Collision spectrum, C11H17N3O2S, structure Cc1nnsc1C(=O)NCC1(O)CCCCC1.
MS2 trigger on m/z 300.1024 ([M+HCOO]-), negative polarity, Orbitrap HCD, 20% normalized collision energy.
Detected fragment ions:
abundant (above 30% of base peak):
70.9956 154.0867 [C8H12NO2-] 254.0961 [C11H16N3O2S-]
less abundant (5-30%):
41.9981 [CNO-]
low abundance (below 5%):
226.0896
